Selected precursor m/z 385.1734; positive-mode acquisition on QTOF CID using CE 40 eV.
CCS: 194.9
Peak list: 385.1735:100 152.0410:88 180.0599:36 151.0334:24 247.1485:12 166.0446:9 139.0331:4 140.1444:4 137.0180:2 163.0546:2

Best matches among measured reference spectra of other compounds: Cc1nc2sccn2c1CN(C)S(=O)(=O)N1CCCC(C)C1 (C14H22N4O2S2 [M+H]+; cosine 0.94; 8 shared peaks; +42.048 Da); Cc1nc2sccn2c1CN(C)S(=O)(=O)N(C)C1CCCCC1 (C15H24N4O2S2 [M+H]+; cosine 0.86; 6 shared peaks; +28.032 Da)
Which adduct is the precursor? [M+H]+
What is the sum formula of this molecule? C17H28N4O2S2
Structure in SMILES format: Cc1nc2sccn2c1CN(C)S(=O)(=O)N1CCC(C(C)(C)C)CC1
Name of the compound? 4-tert-butyl-N-methyl-N-({6-methylimidazo[2,1-b][1,3]thiazol-5-yl}methyl)piperidine-1-sulfonamide
